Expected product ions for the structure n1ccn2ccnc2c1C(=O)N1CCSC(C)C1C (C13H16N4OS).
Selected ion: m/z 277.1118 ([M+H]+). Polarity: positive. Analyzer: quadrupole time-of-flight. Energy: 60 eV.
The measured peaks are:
64.0184 5 C4H2N+
91.0297 18
93.0460 4
118.0410 100 C6H4N3+
120.0563 14 C6H6N3+
145.0517 30 C7H5N4+
146.0361 5 C7H4N3O+
CCS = 163.2
